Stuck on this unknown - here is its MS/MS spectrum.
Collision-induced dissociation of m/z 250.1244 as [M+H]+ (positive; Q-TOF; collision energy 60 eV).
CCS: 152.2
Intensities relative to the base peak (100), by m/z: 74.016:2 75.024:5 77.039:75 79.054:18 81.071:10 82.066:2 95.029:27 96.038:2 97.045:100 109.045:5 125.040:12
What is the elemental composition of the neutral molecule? C14H16FNO2. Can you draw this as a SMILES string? CC12CC(CN1C(C(=O)O)c1ccc(F)cc1)C2.
